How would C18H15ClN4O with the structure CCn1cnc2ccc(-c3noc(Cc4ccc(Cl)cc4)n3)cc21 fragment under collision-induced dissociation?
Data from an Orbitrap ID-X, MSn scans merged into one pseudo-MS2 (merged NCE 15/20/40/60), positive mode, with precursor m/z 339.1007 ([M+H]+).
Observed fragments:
78.0337[2]; 90.0337[8]; 105.0446[3]; 117.0446[4]; 118.0524[8]; 125.0152[7]; 132.0555[3]; 144.0555[19]; 157.0633[2]; 159.0664[17]; 160.0504[12]; 172.0744[4]; 172.0869[24]; 187.0977[14]; 188.0817[16]; 311.0692[3]; 339.1003[100]
